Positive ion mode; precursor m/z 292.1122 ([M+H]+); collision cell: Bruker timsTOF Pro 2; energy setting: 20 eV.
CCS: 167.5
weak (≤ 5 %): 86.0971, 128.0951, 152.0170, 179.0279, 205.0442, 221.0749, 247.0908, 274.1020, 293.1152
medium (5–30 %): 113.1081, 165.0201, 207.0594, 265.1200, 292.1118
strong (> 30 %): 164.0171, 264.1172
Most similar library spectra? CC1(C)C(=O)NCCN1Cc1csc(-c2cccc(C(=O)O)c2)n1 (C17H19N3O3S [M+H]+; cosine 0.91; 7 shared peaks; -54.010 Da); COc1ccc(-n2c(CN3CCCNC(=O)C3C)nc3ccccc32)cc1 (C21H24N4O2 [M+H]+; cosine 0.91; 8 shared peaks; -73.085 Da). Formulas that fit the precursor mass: C6H19ClFN7OS (+1.7 ppm), C14H17N3O2S (+2.7 ppm), C6H13F4N7O2 (-6.1 ppm); 35 CHNOPSFCl formulas within 10 ppm. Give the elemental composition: C14H17N3O2S. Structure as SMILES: o1ccc(-c2nc(CN3CCNC(=O)C3CC)cs2)c1.
